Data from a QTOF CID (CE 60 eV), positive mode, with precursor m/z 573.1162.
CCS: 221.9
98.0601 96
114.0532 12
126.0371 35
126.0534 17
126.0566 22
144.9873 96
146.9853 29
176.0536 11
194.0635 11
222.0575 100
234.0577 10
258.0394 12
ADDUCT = [2M+H]+
FORMULA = C12H15ClN2O2S
SMILES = O=C1CCC(C(=O)NCCc2ccc(Cl)s2)CN1
NAME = N-[2-(5-chlorothiophen-2-yl)ethyl]-6-oxopiperidine-3-carboxamide
